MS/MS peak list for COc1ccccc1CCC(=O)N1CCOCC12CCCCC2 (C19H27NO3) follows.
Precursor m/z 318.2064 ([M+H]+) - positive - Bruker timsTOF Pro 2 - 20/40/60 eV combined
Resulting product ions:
strong (>30%): 91.055 [C7H7+] 121.066 [C8H9O+] 206.118 [C12H16NO2+] 224.128 [C12H18NO3+] 318.207 [C19H28NO3+]
medium (5-30%): 93.071 [C7H9+] 95.086 [C7H11+] 135.081 [C9H11O+] 156.139 [C9H18NO+] 163.077 [C10H11O2+] 207.117
weak (<5%): 77.040 [C6H5+] 105.071 [C8H9+] 162.092 [C10H12NO+]
Ion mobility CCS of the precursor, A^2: 175.6
